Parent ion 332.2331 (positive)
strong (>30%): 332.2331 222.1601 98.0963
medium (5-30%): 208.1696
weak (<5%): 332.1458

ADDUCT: [M+H]+
FORMULA: C19H29N3O2
RDBE: 7
SMILES: Cc1ncn(CC2CCN(C(=O)CC3CCCC3)CC2)c(=O)c1C
INSTRUMENT: Orbitrap ID-X
COLLISION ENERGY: 20% (normalized)
